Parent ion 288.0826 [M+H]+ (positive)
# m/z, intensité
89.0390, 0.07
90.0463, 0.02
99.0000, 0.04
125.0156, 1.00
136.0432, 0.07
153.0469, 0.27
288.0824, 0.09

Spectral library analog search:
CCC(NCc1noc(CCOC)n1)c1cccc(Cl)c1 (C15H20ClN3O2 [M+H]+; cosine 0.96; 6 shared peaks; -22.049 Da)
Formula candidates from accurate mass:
C13H18ClNO2S (+2.3 ppm), C8H13ClF3N5O (-2.6 ppm), C8H18FN3O3S2 (-7.1 ppm); 42 CHNOPSFCl formulas within 10 ppm
Top-ranked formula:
C13H18ClNO2S
Top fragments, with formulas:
153.0469 C9H10Cl+, 136.0432 C4H10NO2S+, 125.0156 C7H6Cl+
Report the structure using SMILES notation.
Clc1ccc(CC(C)NC2CCS(=O)(=O)C2)cc1
Instrument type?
Bruker timsTOF Pro 2
Which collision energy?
stepped 20/40/60 eV
CCS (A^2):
164.5
